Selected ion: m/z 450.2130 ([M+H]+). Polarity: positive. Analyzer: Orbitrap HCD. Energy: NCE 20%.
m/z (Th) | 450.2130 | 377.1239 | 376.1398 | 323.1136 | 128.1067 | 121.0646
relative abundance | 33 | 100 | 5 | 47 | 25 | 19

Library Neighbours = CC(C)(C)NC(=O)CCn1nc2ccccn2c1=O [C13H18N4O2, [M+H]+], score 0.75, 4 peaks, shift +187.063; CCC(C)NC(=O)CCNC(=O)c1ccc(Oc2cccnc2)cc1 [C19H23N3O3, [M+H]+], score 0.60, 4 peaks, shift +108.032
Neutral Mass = 449.2063
Candidate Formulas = C20H32FNO9 (-0.9 ppm), C24H27N5O4 (-1.3 ppm), C17H33F2NO10 (-3.4 ppm), C18H33Cl2N7O2 (-3.5 ppm), C27H26F3N3 (-4.8 ppm); 71 CHNOPSFCl formulas within 5 ppm
Formula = C24H27N5O4
Smiles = CCC(C)NC(=O)CCn1c(=O)c2ccccc2n2c(=O)n(Cc3cccc(OC)c3)nc12
